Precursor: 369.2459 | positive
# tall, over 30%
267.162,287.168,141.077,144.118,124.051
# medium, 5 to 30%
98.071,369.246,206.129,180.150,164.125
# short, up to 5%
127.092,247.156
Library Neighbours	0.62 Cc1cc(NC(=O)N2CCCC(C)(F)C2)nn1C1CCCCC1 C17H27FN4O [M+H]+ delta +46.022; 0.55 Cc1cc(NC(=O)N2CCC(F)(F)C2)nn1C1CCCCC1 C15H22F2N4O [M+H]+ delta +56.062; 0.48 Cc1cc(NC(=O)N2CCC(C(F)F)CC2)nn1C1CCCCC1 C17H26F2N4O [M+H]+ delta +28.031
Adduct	[M+H]+
Candidate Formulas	C19H30F2N4O (-0.4 ppm), C13H32N6O6 (+0.8 ppm), C14H36N6OS2 (-1.6 ppm), C14H28N10O2 (-2.8 ppm); 16 CHNOPSFCl formulas within 5 ppm
Formula	C19H30F2N4O
Smiles	Cc1cn(C2CCCCC2)nc1NC(=O)NC(C)C1CCC(F)(F)CC1
Instrument	Orbitrap ID-X
Collision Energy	NCE 30%
